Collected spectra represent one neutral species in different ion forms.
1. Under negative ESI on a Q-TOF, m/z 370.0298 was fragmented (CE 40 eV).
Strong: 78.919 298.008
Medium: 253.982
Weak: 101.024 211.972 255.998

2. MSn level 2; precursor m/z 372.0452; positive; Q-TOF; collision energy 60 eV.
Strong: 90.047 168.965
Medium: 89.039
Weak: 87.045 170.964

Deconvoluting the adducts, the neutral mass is 371.0371 from 370.0298 as [M-H]-, 371.0379 from 372.0452 as [M+H]+.
1. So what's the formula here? C15H18BrNO5
2. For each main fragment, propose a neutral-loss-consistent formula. from the [M-H]- precursor, 298.008 C12H13BrNO3-, 253.982 C10H9BrNO2-, 78.919 Br-
3. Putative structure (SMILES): O=C(O)CCN(Cc1cccc(Br)c1)C(=O)C1COCCO1
